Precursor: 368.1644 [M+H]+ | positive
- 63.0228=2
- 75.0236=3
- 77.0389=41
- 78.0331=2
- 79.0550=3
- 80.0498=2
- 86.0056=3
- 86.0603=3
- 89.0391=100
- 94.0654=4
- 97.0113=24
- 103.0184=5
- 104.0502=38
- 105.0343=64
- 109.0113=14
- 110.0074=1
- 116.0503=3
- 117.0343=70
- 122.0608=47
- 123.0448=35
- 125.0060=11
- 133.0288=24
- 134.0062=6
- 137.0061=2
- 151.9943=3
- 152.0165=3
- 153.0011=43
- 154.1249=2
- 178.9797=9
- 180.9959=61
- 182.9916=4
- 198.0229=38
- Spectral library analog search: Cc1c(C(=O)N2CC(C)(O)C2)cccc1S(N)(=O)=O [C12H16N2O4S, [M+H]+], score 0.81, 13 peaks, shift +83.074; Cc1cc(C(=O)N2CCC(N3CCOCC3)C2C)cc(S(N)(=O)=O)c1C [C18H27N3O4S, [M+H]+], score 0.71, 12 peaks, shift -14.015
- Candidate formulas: C25H21NO2 (-0.3 ppm), C17H25N3O4S (+1.5 ppm), C10H25F3N5O4P (-6.8 ppm); 71 CHNOPSFCl formulas within 10 ppm
- Which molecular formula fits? C17H25N3O4S
- What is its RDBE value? 7
- What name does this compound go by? 2-methyl-3-[(2R,3R)-2-methyl-3-(morpholin-4-yl)pyrrolidine-1-carbonyl]benzene-1-sulfonamide
- Annotation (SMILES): Cc1c(C(=O)N2CCC(N3CCOCC3)C2C)cccc1S(N)(=O)=O
- Instrument: Bruker timsTOF Pro 2
- CE: 60 eV
- CCS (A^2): 190.6
